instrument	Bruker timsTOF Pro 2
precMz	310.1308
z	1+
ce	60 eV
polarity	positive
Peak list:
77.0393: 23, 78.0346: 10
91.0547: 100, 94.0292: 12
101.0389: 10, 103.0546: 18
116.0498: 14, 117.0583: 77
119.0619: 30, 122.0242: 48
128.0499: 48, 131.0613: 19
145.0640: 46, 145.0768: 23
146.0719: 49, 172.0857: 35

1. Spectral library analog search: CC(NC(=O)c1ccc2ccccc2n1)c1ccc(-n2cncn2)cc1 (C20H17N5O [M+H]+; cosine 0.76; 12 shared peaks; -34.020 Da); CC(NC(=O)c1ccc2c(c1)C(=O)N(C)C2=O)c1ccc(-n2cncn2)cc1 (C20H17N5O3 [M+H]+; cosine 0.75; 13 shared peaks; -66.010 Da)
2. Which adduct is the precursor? [M+H]+
3. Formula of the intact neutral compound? C16H15N5O2
4. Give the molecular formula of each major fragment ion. 146.0719 C8H8N3+; 128.0499 C9H6N+; 122.0242 C6H4NO2+; 117.0583 C8H7N+; 91.0547 C7H7+
5. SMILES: CC(NC(=O)c1cnccc1O)c1ccc(-n2cncn2)cc1
6. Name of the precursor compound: 4-hydroxy-N-{1-[4-(1H-1,2,4-triazol-1-yl)phenyl]ethyl}pyridine-3-carboxamide
